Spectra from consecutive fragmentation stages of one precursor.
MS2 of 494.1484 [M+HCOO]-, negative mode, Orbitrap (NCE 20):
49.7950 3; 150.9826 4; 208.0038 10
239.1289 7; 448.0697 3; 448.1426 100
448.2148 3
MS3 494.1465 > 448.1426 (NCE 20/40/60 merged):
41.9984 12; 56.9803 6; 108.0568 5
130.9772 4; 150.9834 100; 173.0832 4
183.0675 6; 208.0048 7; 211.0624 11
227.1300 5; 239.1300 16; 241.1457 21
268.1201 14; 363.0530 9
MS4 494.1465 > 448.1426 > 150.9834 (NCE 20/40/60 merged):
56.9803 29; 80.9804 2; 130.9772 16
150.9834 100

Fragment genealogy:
C22H23F3N5O3S- -(CH2O2)-> C21H21F3N5OS- -(C16H19N5O)-> C5H2F3S-
{"formula": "C21H22F3N5OS", "smiles": "O=C(c1ccc(C(F)(F)F)s1)N1CCC2(C1)Nc1cccnc1N=C2NC1CCCC1"}
